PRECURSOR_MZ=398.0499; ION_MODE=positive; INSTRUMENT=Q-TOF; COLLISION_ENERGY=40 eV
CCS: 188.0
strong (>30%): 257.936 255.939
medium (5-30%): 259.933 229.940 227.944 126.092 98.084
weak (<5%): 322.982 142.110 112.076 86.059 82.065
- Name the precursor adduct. [M+H]+
- Based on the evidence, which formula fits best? C17H17Cl2N3O2S
- What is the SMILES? CN1CCOC2CN(C(=O)c3csc(-c4ccc(Cl)c(Cl)c4)n3)CC21
